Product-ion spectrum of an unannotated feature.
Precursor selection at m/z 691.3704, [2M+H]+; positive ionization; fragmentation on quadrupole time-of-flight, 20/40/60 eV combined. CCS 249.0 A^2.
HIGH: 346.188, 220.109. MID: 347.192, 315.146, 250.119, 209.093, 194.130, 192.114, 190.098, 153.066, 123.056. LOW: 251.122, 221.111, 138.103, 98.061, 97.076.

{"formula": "C17H23N5O3", "smiles": "CCc1onc(C)c1NC(=O)C1CC(=O)N(C)C1c1cnn(C)c1C"}
